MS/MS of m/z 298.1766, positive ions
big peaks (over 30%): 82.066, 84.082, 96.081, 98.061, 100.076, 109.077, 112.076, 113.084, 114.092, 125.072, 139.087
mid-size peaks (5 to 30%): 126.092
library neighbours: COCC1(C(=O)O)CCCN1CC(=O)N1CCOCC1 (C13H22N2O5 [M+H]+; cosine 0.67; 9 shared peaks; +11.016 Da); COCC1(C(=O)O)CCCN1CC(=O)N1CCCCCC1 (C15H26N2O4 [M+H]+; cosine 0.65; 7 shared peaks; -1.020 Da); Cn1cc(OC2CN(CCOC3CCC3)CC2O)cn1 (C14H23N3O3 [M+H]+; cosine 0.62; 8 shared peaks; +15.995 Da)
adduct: [M+H]+
formula: C14H23N3O4
diagnostic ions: 84.082 = tetrahydropyridinium (piperidine type)
smiles: Cc1nn(C)c(C)c1OCC(=O)N1CCCC(O)(CO)C1
instrument: Bruker timsTOF Pro 2
collision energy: 40 eV
ccs: 170.6
